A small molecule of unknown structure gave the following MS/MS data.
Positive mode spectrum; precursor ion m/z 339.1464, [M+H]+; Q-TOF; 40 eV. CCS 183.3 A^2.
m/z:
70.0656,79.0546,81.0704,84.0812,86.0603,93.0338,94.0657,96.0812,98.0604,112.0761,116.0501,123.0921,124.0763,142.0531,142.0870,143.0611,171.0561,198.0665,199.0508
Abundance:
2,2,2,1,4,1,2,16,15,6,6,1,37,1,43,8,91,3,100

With [M+H]+ as the ion type, we get M = 339.1464 - 1.0073 = 338.1391.
Within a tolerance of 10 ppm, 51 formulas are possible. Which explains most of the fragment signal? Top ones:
C11H18N10OS +1.6 ppm, 100%
C18H18N4O3 +3.6 ppm, 100%
C13H19ClN8O +6.2 ppm, 99%
C12H19N8O2P +6.7 ppm, 100%
C13H16F2N8O -7.1 ppm, 100%
Tie-break: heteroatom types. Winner C18H18N4O3 (+3.6 ppm, RDBE 12); runner-up C11H18N10OS needs more element kinds.
Fragment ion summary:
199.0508 C11H7N2O2+, loss of C7H12N2O
171.0561 C10H7N2O+, loss of C8H12N2O2
143.0611 C9H7N2+, loss of C9H12N2O3
124.0763 C7H10NO+, loss of C11H9N3O2
112.0761 C6H10NO+, loss of C12H9N3O2
98.0604 C5H8NO+, loss of C13H11N3O2
96.0812 C6H10N+, loss of C12H9N3O3
Annotation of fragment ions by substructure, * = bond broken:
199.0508 *C(=O)c1cccc(Oc2cnccn2)c1
171.0561 *c1cccc(Oc2cnccn2)c1
124.0763 *CC(C*)N1CCCC1=O
98.0604 *C(*)N1CCCC1=O
The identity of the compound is c1(Oc2cnccn2)cccc(C(=O)N2CC(N3CCCC3=O)C2)c1, formula C18H18N4O3.
